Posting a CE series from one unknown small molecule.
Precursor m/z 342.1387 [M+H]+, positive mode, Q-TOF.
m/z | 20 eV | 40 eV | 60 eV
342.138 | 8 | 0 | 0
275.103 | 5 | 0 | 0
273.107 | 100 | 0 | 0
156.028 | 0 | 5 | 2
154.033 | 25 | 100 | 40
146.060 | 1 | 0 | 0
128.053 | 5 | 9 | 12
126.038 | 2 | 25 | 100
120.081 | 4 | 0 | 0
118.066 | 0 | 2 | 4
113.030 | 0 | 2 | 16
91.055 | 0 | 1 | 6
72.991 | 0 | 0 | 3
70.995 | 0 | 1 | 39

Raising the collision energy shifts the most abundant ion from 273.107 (C15H17N2OS+) to 126.038 (C6H8NS+).
Question: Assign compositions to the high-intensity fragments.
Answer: 273.107 C15H17N2OS+, 154.033 C7H8NOS+, 128.053 C6H10NS+, 126.038 C6H8NS+, 113.030 C5H7NS+
Question: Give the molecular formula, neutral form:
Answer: C17H19N5OS
Question: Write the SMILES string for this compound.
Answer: CCc1nc(C)c(C(=O)NCc2ccc(Cn3cncn3)cc2)s1
Question: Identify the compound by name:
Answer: 2-ethyl-4-methyl-N-({4-[(1H-1,2,4-triazol-1-yl)methyl]phenyl}methyl)-1,3-thiazole-5-carboxamide
